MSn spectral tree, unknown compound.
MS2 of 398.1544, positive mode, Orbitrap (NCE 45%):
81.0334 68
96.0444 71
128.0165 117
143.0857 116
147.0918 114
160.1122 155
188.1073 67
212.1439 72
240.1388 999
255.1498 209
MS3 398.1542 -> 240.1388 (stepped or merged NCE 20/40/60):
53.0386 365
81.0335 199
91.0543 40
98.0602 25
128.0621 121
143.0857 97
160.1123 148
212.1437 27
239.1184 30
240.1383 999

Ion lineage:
C21H24N3O3S+ -(C5H6N2O2S)-> C16H18NO+
Which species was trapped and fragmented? [M+H]+. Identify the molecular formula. C21H23N3O3S. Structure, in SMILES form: CC(C)c1oc(C2CCCN2S(=O)(=O)c2ccccn2)nc1-c1ccccc1.
